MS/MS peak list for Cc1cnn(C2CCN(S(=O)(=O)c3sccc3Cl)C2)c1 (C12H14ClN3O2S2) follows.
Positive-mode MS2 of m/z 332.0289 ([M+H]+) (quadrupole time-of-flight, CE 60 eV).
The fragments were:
68.0503 (14, C4H6N+), 72.9846 (42), 81.9877 (25, C4H2S+), 83.0610 (19, C4H7N2+), 88.9796 (4), 95.0613 (3, C5H7N2+), 104.9564 (100), 109.0766 (3, C6H9N2+), 116.9564 (49, C4H2ClS+), 132.9514 (74), 180.9185 (18, C4H2ClO2S2+)
CCS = 167.6
